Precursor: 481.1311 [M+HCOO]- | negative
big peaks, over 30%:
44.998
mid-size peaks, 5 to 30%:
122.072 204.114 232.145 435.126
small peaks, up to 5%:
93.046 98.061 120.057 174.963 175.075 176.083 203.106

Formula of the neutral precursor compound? C20H25ClN4O3S. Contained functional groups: amide, sulfonamide, benzene ring, imidazole, aryl chloride. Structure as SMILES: CCn1c(CNC(=O)C2CCC2)nc2c1CN(S(=O)(=O)c1ccc(Cl)cc1)CC2. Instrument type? Orbitrap ID-X, MSn scans merged into one pseudo-MS2. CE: stepped or merged NCE 15/20/40/60.
